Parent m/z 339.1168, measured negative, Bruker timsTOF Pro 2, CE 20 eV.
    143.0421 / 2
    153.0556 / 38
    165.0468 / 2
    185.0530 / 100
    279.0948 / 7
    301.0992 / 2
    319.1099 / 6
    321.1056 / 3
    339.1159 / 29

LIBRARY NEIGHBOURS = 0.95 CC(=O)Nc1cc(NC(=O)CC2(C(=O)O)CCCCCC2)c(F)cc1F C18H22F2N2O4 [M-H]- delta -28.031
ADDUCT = [M-H]-
NEUTRAL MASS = 340.1235
FORMULA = C16H18F2N2O4
GROUPS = carboxylic acid, amide, benzene ring, aryl fluoride
SMILES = C(C)(=O)Nc1cc(NC(=O)CC2(C(=O)O)CCCC2)c(F)cc1F
